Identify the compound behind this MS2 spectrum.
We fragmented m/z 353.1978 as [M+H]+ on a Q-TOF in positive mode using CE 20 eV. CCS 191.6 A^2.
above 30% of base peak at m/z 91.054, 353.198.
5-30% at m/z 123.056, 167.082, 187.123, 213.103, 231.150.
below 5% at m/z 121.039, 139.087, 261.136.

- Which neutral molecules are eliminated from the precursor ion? C7H8 (toluene) to 261.136
- Molecular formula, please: C20H24N4O2
- Enter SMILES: CCc1c(C(=O)N2CCCC3C(=O)NCC32)cnn1Cc1ccccc1
